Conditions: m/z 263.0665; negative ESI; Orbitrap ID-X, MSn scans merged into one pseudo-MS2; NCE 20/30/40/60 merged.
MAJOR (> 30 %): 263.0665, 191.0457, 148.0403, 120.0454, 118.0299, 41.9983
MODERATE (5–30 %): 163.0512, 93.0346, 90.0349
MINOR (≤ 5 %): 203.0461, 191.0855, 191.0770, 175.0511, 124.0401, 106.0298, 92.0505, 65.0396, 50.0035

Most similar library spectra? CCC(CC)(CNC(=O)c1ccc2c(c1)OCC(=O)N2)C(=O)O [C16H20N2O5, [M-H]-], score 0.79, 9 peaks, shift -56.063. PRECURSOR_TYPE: [M-H]-. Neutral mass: 264.0746. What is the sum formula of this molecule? C12H12N2O5. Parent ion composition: C12H11N2O5-. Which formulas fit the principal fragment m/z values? 191.0457 C9H7N2O3-; 148.0403 C8H6NO2-; 120.0454 C7H6NO-; 118.0299 C7H4NO-; 41.9983 CNO-. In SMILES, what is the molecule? O=C(O)CCNC(=O)c1ccc2c(c1)OCC(=O)N2.
